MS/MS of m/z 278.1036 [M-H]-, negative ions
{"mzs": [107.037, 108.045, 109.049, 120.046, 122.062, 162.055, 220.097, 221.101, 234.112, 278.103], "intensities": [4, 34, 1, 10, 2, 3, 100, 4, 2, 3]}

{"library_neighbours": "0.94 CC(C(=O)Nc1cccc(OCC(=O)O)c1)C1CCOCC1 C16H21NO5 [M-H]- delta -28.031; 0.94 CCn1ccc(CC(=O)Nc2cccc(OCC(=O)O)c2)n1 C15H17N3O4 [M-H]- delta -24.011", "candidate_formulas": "C14H17NO5 (+0.7 ppm), C15H21NS2 (-2.4 ppm), C15H18FNOS (+5.6 ppm); 18 CHNOPSFCl formulas within 10 ppm", "formula": "C14H17NO5", "smiles": "COC1CC(C(=O)Nc2cccc(OCC(=O)O)c2)C1", "name": "2-[3-(3-methoxycyclobutaneamido)phenoxy]acetic acid", "instrument": "Bruker timsTOF Pro 2", "collision_energy": "stepped 20/40/60 eV", "ccs": "177.6"}
